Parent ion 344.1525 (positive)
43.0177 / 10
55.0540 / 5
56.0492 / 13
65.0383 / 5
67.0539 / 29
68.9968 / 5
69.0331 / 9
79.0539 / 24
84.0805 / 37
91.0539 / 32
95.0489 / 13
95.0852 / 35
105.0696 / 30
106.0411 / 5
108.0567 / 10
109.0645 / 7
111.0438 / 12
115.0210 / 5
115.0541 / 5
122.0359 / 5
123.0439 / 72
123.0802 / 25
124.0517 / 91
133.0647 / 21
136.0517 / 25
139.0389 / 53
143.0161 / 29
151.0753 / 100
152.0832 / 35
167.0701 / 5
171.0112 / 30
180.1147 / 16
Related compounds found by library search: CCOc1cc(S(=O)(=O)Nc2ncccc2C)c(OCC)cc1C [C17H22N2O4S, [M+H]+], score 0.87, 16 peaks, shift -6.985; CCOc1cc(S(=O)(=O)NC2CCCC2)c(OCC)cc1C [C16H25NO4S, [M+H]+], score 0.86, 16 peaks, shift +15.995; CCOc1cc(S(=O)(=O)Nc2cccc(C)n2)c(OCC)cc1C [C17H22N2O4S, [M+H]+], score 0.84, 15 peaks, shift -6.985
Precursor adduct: [M+H]+
Neutral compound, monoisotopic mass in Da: 343.1453
Candidate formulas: C16H25NO5S (-0.4 ppm), C18H22N3O2P (+0.8 ppm), C11H26ClN5O3S (+2.1 ppm), C16H23ClFN3O2 (-3.1 ppm), C17H21N5OS (-4.2 ppm); 24 CHNOPSFCl formulas within 5 ppm
Provide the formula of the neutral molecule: C16H25NO5S
Major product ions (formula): 180.1147 C11H16O2+; 152.0832 C9H12O2+; 151.0753 C9H11O2+; 133.0647 C9H9O+; 123.0802 C8H11O+; 105.0696 C8H9+; 84.0805 C5H10N+; 67.0539 C5H7+
Substructures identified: sulfonamide, benzene ring
Candidate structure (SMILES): c1(OCC)cc(S(=O)(=O)NCC2CCCO2)c(OCC)cc1C
Instrument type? Orbitrap ID-X
Energy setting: NCE 60%
